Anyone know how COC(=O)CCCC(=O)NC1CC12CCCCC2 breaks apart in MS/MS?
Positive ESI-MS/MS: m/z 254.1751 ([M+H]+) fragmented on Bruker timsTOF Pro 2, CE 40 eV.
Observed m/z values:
    67.055 | 5
    79.054 | 3
    81.071 | 13
    86.061 | 35
    101.060 | 100
    107.086 | 4
    109.102 | 75
    114.055 | 9
    126.128 | 57
    129.056 | 19
Ion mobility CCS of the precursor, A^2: 159.8
